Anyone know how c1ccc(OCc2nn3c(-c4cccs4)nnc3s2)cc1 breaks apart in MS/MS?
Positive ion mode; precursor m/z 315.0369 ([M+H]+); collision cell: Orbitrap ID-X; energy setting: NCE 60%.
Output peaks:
strong (>30%): 110.0055 126.9666 194.9918
medium (5-30%): 57.9868 79.0538 85.9929 95.0487 105.0443 108.9976 134.0056 152.0274 166.9857 222.0029
weak (<5%): 43.0289 77.0382 107.0486 150.0115 153.9776 189.0226 220.9949
